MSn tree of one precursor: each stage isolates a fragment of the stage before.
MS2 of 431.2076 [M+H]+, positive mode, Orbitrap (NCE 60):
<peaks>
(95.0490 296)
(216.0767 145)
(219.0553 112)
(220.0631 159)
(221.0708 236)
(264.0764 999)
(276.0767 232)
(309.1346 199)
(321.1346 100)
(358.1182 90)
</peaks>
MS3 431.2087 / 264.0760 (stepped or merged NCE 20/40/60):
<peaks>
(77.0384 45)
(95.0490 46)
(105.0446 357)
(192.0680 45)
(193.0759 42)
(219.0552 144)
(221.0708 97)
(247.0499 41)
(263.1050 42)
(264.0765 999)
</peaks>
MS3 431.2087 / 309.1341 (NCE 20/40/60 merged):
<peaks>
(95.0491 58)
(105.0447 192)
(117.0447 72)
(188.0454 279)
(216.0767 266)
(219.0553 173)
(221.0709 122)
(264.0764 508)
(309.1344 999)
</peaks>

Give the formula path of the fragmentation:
C25H27N4O3+, minus C10H17NO gives C15H10N3O2+
C25H27N4O3+, minus C8H10O gives C17H17N4O2+
formula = C25H26N4O3
class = Benzodiazines
smiles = CCN(CC)c1nc2cc(C(=O)NCc3ccc(C)o3)ccc2c(=O)n1-c1ccccc1
